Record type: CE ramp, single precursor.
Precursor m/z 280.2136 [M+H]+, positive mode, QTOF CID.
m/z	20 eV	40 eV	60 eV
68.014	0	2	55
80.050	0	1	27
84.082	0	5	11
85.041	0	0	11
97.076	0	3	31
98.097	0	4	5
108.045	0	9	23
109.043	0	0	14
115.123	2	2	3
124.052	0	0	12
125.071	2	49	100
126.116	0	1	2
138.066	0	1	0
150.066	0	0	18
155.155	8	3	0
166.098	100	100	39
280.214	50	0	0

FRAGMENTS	166.098 C8H12N3O+; 150.066 C7H8N3O+; 124.052 C5H6N3O+; 97.076 C5H9N2+; 84.082 C5H10N+; 80.050 C5H6N+
FORMULA	C14H25N5O
SMILES	CCN1CCN(C(C)CNc2cc(OC)ncn2)CC1
